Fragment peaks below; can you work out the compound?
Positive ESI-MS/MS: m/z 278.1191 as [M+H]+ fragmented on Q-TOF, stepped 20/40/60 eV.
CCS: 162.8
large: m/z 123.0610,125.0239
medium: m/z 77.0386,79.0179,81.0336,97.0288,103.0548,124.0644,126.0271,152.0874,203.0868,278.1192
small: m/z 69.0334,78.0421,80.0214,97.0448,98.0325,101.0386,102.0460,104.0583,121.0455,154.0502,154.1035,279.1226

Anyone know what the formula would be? C15H16FNO3
Any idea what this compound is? 5-({[(2-fluoro-5-methylphenyl)methyl](methyl)amino}methyl)furan-2-carboxylic acid
What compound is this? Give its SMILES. Cc1ccc(F)c(CN(C)Cc2ccc(C(=O)O)o2)c1
